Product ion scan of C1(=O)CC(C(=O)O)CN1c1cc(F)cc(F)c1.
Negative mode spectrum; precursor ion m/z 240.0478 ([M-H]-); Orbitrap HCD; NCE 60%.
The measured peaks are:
41.998|9 CNO-
55.018|13 C3H3O-
67.018|7 C4H3O-
88.019|7 C6H2N-
99.008|19 C4H3O3-
108.025|10 C6H3FN-
128.031|100 C6H4F2N-
154.010|10
